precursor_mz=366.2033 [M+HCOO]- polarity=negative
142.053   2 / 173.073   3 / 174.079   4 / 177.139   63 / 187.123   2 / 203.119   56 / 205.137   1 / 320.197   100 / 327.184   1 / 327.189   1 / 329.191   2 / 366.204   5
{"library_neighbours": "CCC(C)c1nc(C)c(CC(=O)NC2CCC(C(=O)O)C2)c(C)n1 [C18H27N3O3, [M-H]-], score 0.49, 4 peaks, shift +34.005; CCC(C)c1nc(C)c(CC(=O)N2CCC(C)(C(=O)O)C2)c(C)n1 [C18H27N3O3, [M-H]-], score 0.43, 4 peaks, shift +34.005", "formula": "C17H27N3O3", "fragments": "320.197 C17H26N3O3-, 203.119 C12H15N2O-, 177.139 C11H17N2-, 173.073 C10H9N2O-", "groups": "amide, alcohol, pyrrolidine, pyrimidine", "smiles": "n1c(C(C)CC)nc(C)c(CC(=O)N2CC(O)CC2CO)c1C", "name": "2-[2-(butan-2-yl)-4,6-dimethylpyrimidin-5-yl]-1-[4-hydroxy-2-(hydroxymethyl)pyrrolidin-1-yl]ethan-1-one", "instrument": "Bruker timsTOF Pro 2", "collision_energy": "stepped 20/40/60 eV", "ccs": "196.4"}
